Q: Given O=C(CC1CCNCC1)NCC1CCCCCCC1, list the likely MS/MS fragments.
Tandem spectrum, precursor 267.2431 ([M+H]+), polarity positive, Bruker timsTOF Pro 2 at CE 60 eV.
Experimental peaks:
67.0419	8;
69.0705	2;
80.0501	13;
82.0654	100;
83.0494	9;
84.0810	3;
98.0968	3;
126.0917	4
Ion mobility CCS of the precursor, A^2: 175.5
